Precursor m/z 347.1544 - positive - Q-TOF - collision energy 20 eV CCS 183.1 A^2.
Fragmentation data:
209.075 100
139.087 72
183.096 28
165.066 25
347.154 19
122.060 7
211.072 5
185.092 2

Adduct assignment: [M+H]+. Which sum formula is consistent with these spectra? C17H22N4O2S. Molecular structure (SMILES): COc1cccc(CNC(=O)NCCc2nc3c(s2)CCCC3)n1. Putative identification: 1-[(6-methoxypyridin-2-yl)methyl]-3-[2-(4,5,6,7-tetrahydro-1,3-benzothiazol-2-yl)ethyl]urea.
